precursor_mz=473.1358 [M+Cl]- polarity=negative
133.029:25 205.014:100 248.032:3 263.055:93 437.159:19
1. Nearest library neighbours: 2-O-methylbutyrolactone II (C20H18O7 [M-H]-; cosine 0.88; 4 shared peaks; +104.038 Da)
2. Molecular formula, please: C25H26O7
3. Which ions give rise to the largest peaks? 437.159 C25H25O7-; 263.055 C13H11O6-; 133.029 C8H5O2-
4. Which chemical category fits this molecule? Fatty acid esters
5. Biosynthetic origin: Shikimates and Phenylpropanoids / Lignans / Neolignans
6. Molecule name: 2-O-methylbutyrolactone I
7. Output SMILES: O1C(=O)C(OC)=C(c2ccc(O)cc2)C1(Cc1ccc(O)c(CC=C(C)C)c1)C(=O)OC
8. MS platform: Orbitrap ID-X
9. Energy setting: NCE 15/20/60 merged
